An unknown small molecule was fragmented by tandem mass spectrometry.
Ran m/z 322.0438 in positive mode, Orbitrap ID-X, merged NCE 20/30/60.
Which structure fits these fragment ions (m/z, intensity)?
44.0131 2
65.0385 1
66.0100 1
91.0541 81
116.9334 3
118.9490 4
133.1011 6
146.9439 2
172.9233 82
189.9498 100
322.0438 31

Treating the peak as [M+H]+ leaves a neutral of 322.0438 - 1.0073 = 321.0365 Da.
The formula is C15H16BrNO2 (+0.3 ppm, RDBE 8).
How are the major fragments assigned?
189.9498 C5H5BrNO2+, loss of C10H12
172.9233 C5H2BrO2+, loss of C10H15N
133.1011 C10H13+, loss of C5H4BrNO2
118.9490 C3H4Br+, loss of C12H13NO2
116.9334 C3H2Br+, loss of C12H15NO2
91.0541 C7H7+, loss of C8H10BrNO2; benzyl/tropylium
These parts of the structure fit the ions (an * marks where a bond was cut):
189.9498 *NC(=O)c1ccc(Br)o1
172.9233 *C(=O)c1ccc(Br)o1
133.1011 *C(C)CCc1ccccc1
91.0541 *Cc1ccccc1
The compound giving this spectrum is 5-bromo-N-(4-phenylbutan-2-yl)furan-2-carboxamide, C15H16BrNO2, SMILES CC(CCc1ccccc1)NC(=O)c1ccc(Br)o1.
